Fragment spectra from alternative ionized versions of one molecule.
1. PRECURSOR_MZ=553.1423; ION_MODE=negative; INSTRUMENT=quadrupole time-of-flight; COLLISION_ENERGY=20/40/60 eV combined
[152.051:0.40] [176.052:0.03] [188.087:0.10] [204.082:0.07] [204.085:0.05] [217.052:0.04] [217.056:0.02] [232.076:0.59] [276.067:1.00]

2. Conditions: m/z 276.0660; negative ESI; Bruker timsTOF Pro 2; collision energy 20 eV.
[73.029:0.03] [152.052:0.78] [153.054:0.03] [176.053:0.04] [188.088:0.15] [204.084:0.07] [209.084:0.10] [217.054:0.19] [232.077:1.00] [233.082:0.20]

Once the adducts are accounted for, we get 277.0748 from 553.1423 as [2M-H]-, 277.0733 from 276.0660 as [M-H]-.
Neutral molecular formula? C14H12FNO4. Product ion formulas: from the [2M-H]- precursor, 276.067 C14H11FNO4-; 188.087 C12H11FN-; 152.051 C8H7FNO-. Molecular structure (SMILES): Cc1cc(F)cc(C(=O)NCc2ccc(C(=O)O)o2)c1. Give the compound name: 5-{[(3-fluoro-5-methylphenyl)formamido]methyl}furan-2-carboxylic acid.
